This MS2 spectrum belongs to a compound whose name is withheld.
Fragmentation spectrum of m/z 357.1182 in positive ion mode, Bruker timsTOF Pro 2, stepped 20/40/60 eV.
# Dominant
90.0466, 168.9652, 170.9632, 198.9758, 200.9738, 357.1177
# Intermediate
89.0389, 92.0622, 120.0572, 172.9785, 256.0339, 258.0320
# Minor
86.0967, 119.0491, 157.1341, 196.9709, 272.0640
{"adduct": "[M+H]+", "precursor_ion": "C16H26BrN2O2+", "formula": "C16H25BrN2O2", "groups": "amide, methoxy, tertiary amine, benzene ring, aryl bromide", "smiles": "O=C(NCC(C)C)C(C)N(C)Cc1cc(Br)ccc1OC"}
